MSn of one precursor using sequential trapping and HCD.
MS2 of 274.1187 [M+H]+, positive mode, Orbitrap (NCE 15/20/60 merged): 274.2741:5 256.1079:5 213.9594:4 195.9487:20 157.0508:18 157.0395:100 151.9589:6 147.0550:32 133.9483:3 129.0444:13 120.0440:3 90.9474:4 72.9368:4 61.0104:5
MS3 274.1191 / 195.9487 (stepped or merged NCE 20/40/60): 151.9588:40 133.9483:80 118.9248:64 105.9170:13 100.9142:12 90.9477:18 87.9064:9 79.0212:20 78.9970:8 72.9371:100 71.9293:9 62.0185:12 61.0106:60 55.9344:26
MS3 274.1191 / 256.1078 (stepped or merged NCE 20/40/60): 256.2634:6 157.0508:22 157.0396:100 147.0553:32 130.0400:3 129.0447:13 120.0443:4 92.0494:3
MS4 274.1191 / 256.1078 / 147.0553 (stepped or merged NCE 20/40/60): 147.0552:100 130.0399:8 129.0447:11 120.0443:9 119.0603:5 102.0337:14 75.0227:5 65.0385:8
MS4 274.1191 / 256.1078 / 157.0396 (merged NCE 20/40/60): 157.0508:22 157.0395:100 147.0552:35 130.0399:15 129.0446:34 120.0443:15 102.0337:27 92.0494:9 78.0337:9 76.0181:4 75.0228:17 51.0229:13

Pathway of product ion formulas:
C14H16N3O3+, minus H2O gives C14H14N3O2+, minus C5H9NO gives C9H5N2O+
{"formula": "C14H15N3O3", "smiles": "n1ccnc2ccc(C(=O)NCCCCC(=O)O)cc12"}
